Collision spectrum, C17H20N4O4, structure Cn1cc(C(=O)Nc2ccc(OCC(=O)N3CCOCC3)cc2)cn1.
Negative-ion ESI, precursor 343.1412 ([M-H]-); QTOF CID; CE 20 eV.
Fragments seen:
|| mass || I(rel) || Ion ||
|| 343.141 || 8 || C17H19N4O4- ||
|| 256.075 || 6 || C13H10N3O3- ||
|| 215.071 || 100 ||  ||
|| 214.063 || 6 || C11H8N3O2- ||
CCS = 192.9
